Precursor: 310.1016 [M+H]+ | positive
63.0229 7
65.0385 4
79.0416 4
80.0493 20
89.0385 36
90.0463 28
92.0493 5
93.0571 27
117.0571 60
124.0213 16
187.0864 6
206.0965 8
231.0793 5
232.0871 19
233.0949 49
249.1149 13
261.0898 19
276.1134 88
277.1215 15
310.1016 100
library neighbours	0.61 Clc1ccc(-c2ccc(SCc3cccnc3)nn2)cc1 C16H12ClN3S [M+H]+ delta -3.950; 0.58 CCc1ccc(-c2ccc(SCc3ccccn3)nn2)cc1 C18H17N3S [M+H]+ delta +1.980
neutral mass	309.0936
candidate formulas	C12H10F3N7 (-2.1 ppm), C6H18ClF2N7OS (-2.2 ppm), C17H15N3OS (+2.4 ppm), C14H13F6N (-2.9 ppm); 26 CHNOPSFCl formulas within 5 ppm
formula	C17H15N3OS
precursor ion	C17H16N3OS+
fragments	124.0213 C6H6NS+; 93.0571 C6H7N+; 90.0463 C7H6+; 89.0385 C7H5+; 80.0493 C5H6N+
rdbe	12
smiles	COc1cccc(-c2ccc(SCc3ccncc3)nn2)c1
instrument	Orbitrap ID-X, MSn scans merged into one pseudo-MS2
collision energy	NCE 20/40/45/60 merged
